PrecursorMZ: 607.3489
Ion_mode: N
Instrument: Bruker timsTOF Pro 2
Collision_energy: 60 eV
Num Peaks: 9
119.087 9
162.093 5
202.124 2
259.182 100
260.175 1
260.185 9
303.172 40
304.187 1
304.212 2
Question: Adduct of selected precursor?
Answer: [2M-H]-
Question: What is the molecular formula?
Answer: C17H24N2O3
Question: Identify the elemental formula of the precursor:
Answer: C34H47N4O6-
Question: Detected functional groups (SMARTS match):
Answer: carboxylic acid, amide, tertiary amine, benzene ring
Question: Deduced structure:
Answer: CC(C)c1ccc(C(=O)N2CCCN(CC(=O)O)CC2)cc1
